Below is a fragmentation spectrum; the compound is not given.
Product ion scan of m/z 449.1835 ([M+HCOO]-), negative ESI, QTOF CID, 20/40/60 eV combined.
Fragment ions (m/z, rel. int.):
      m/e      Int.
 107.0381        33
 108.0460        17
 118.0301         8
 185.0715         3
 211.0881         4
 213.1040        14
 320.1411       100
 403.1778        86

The [M+HCOO]- assignment implies a neutral mass of 449.1835 - 44.9982 = 404.1853 Da.
There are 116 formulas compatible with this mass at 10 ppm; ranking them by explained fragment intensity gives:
C16H24N10OS -0.6 ppm, 100%
C23H24N4O3 +1.1 ppm, 100%
C21H26F2N4S +1.7 ppm, 100%
C20H25FN4O4 -1.7 ppm, 100%
Fragment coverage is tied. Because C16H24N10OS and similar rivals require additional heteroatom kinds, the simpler C23H24N4O3 is chosen (+1.1 ppm; RDBE 14).
Breaking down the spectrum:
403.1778 C23H23N4O3-, loss of formic acid from the adduct (CH2O2)
320.1411 C19H18N3O2-, loss of C5H7NO3
213.1040 C13H13N2O-, loss of C11H12N2O4
211.0881 C13H11N2O-, loss of C11H14N2O4
185.0715 C11H9N2O-, loss of C13H16N2O4
118.0301 C7H4NO-, loss of C17H21N3O4
108.0460 C6H6NO-, loss of C18H19N3O4
Product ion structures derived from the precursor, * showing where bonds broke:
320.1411 *Nc1cccc(C(=O)N2CCCCC2c2nc3ccccc3o2)c1
118.0301 *c1nc2ccccc2o1
108.0460 *C(=O)N1CCCCC1*
Compound: 1-{3-[2-(1,3-benzoxazol-2-yl)piperidine-1-carbonyl]phenyl}-3-cyclopropylurea. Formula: C23H24N4O3. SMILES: O=C(Nc1cccc(C(=O)N2CCCCC2c2nc3ccccc3o2)c1)NC1CC1.
Caveat: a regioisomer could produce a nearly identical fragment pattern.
